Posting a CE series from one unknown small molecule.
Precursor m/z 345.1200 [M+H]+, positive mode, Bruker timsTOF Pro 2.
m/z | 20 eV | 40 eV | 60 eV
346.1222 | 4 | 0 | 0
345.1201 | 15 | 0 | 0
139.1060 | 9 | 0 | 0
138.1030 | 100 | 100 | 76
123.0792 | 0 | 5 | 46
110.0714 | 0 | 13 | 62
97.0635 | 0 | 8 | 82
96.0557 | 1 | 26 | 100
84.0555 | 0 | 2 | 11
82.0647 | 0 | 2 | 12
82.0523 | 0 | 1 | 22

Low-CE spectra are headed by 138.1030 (C7H12N3+); high-CE spectra are headed by 96.0557 (C4H6N3+).
What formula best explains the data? C14H18F2N4O2S. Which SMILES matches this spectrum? Cc1nnc(C(NS(=O)(=O)c2cc(C)c(F)cc2F)C(C)C)[nH]1.
